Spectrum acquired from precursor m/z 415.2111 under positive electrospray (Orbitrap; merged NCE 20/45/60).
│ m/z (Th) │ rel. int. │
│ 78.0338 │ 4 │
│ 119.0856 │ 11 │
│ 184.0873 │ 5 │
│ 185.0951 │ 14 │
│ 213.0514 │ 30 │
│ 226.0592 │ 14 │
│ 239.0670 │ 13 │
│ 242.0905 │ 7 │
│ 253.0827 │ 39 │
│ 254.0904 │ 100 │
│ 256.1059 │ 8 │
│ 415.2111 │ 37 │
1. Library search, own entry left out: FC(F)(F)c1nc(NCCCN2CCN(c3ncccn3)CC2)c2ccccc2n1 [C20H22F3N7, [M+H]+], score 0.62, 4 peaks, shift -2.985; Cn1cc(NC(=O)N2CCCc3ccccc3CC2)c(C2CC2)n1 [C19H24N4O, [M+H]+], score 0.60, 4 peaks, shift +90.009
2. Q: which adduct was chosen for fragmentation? [M+H]+
3. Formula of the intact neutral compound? C23H25F3N4
4. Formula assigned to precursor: C23H26F3N4+
5. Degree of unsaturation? 12
6. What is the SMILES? FC(F)(F)c1c(CN2CCC(c3ccccc3)CC2)ccn2c(CC3CC3)nnc12
